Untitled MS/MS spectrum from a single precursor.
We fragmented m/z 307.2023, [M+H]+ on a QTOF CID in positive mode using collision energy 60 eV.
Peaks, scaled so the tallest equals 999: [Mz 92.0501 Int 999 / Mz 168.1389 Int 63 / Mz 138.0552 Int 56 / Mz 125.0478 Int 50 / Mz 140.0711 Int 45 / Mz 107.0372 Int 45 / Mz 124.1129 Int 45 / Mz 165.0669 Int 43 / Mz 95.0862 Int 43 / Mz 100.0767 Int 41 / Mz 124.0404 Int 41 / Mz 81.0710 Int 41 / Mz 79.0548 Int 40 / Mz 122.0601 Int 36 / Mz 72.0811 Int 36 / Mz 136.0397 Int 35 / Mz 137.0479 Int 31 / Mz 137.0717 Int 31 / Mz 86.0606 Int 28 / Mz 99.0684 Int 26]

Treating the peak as [M+H]+ leaves a neutral of 307.2023 - 1.0073 = 306.1950 Da.
For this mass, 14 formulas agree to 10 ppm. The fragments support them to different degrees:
C17H26N2O3 +2.2 ppm, 100%
C12H27ClN6O +5.0 ppm, 38%
C15H23FN6 -5.9 ppm, 73%
Annotation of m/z 138.0552 as C7H8NO2+ requires C17H26N2O3; C15H23FN6 cannot supply it.
C17H26N2O3 is favoured by the fragmentation data (+2.2 ppm; RDBE 6).
Working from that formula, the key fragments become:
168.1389 C10H18NO+, loss of C7H9NO2
140.0711 C7H10NO2+, loss of C10H17NO
138.0552 C7H8NO2+, loss of C10H19NO
125.0478 C6H7NO2+, loss of C11H20NO
124.1129 C8H14N+, loss of C9H13NO3
107.0372 C6H5NO+, loss of C11H22NO2
92.0501 C6H6N+, loss of C11H21NO3
Note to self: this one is COc1ccnc(CN2CCOCC3(CCCC3)C2)c1OC, C17H26N2O3.
